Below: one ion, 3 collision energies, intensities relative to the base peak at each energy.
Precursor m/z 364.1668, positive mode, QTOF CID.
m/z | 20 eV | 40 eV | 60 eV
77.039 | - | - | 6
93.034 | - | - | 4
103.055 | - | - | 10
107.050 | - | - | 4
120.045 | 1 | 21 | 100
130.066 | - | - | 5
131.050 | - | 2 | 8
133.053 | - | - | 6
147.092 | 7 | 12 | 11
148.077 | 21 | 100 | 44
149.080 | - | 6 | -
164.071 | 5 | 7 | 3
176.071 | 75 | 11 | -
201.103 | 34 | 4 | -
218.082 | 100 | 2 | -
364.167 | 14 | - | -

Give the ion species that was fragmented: [M+H]+. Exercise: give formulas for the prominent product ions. 201.103 C12H13N2O+; 176.071 C10H10NO2+; 148.077 C9H10NO+; 147.092 C9H11N2+; 120.045 C7H6NO+. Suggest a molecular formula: C21H21N3O3. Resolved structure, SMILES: CCc1ccc(-c2noc(CCN3C(=O)C(C)Oc4ccccc43)n2)cc1.
